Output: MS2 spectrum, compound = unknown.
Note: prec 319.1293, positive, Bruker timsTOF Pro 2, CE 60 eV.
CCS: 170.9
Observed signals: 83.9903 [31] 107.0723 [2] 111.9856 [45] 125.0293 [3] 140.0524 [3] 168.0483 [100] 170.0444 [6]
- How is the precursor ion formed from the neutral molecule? [M+H]+
- Going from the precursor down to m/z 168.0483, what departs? C6H11F2NO
- From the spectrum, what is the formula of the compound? C14H20F2N2O2S
- Molecular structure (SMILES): C1CC(F)(F)C(CO)CN1C(=O)c1csc(C(C)(C)C)n1
